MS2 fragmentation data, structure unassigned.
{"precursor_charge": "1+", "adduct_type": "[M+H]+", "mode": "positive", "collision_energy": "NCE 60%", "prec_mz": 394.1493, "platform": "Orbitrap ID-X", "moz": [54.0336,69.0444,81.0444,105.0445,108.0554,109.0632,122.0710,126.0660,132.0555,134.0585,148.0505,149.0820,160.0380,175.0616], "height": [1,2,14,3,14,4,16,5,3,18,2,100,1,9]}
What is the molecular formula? C18H18F3N5O2
Q: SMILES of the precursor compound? Cc1cc2nccc(NC(=O)NCc3ccc(COCC(F)(F)F)cc3)n2n1
